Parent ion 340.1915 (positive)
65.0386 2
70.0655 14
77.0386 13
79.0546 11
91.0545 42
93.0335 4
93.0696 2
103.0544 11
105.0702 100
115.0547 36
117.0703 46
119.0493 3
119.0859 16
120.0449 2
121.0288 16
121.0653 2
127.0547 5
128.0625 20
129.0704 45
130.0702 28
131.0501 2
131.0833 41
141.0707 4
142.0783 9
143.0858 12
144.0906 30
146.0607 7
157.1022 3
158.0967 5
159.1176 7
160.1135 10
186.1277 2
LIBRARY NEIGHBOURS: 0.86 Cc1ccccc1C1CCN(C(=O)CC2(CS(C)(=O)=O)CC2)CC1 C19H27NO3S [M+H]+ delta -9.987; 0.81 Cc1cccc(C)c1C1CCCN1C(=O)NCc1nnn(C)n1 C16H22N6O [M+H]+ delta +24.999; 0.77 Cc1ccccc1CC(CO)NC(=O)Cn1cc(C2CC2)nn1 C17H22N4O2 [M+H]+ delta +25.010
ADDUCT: [M+H]+
CANDIDATE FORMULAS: C12H27FN5O3P (+2.0 ppm), C21H25NO3 (+2.3 ppm), C15H26N5O2P (+5.3 ppm), C16H34ClNS2 (+6.2 ppm); 31 CHNOPSFCl formulas within 10 ppm
FORMULA: C21H25NO3
DIAGNOSTIC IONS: 91.0545 = benzyl/tropylium; 77.0386 = phenyl; 70.0655 = pyrrolinium (proline/pyrrolidine immonium)
SMILES: Cc1ccccc1C1CC(C)N(CCOc2ccccc2C(=O)O)C1
INSTRUMENT: Bruker timsTOF Pro 2
COLLISION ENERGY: 60 eV
CCS: 181.1
